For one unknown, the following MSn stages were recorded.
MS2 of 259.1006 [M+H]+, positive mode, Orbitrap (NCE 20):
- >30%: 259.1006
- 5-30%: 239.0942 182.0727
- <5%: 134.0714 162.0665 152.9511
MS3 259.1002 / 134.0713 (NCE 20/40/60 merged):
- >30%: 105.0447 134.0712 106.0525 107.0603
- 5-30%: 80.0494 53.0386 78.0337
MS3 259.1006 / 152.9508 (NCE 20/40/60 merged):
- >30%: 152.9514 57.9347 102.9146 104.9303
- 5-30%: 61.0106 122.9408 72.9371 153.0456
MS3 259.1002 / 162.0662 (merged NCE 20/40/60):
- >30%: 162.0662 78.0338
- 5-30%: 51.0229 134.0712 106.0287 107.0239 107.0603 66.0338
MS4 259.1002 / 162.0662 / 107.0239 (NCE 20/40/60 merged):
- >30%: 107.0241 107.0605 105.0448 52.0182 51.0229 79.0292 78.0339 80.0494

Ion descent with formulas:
C10H13F2N4O2+, minus C3H5F2NO2 gives C7H8N3+
Q: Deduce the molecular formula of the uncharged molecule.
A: C10H12F2N4O2
Q: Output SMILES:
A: Cn1c(NCC(C)(F)F)c(C#N)c(=O)n(C)c1=O
